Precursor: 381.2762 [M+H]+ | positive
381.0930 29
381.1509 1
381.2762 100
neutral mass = 380.2688
formula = C22H32N6
instrument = Orbitrap ID-X
collision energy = NCE 20%
